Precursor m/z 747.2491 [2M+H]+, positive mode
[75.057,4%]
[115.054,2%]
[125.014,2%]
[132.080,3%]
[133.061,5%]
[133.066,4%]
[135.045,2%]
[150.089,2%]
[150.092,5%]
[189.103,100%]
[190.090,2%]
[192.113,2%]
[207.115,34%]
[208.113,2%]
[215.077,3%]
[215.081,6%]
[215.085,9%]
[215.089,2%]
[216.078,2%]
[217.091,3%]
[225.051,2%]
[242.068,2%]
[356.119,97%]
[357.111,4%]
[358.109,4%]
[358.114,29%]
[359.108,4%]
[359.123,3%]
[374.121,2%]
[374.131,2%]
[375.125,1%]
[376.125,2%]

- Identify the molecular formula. C19H20ClN3O3
- Assign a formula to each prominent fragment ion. 189.103 C11H13N2O+, 150.092 C9H12NO+, 133.066 C9H9O+, 75.057 C2H7N2O+
- Rings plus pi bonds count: 11
- Structure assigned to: 2-({[(4-chlorophenyl)methyl]carbamoyl}amino)-N-(2-hydroxy-2,3-dihydro-1H-inden-1-yl)acetamide
- Suggested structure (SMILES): c1cc(Cl)ccc1CNC(=O)NCC(=O)NC1c2ccccc2CC1O
- Instrument: Bruker timsTOF Pro 2
- CE: 40 eV
- CCS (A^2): 257.1
